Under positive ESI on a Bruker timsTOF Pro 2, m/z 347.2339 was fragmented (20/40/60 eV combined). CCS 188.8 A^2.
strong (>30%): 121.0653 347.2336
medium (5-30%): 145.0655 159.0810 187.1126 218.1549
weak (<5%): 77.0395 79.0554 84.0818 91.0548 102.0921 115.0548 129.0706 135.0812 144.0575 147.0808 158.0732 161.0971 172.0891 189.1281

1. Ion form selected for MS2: [M+H]+
2. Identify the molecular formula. C20H30N2O3
3. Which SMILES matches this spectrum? C1CCCCC(c2ccc(OC)cc2)N1CC(=O)NC1CCOCC1
